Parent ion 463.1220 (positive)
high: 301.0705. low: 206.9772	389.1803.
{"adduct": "[M+H]+", "formula": "C22H22O11", "fragments": "301.0705 C16H13O6+", "neutral_losses": "C6H10O5 (an anhydrohexose) to 301.0705", "class": "Phenylpropanoids and polyketides / Isoflavonoids", "smiles": "COc1c(OC2OC(CO)C(O)C(O)C2O)cc2occ(-c3ccc(O)cc3)c(=O)c2c1O", "name": "Tectoridin", "main_genus": "Iris", "instrument": "Orbitrap ID-X", "collision_energy": "20% (normalized)"}
